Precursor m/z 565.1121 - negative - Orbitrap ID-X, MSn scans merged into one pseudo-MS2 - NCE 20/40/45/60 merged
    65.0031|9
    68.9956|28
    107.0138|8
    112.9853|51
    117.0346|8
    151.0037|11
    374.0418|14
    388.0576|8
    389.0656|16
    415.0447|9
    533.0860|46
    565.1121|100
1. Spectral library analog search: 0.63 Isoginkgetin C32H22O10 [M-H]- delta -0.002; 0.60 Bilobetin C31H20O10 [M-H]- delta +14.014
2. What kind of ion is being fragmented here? [M-H]-
3. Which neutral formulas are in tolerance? C15H23ClF4N10O5S (-0.8 ppm), C32H22O10 (-3.4 ppm), C21H32ClF4N2O3PS2 (-4.0 ppm); 415 CHNOPSFCl formulas within 5 ppm
4. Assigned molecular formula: C32H22O10
5. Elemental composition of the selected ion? C32H21O10-
6. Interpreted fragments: 533.0860 C31H17O9-, 151.0037 C7H3O4-, 117.0346 C8H5O-
7. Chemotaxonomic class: Phenylpropanoids and polyketides > Flavonoids > Biflavonoids and polyflavonoids
8. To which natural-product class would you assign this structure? Shikimates and Phenylpropanoids; Flavonoids
9. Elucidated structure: Oc1cc(OC)cc2oc(-c3ccc(OC)c(-c4c(O)cc(O)c5c(=O)cc(-c6ccc(O)cc6)oc45)c3)cc(=O)c12
10. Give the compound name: Ginkgetin
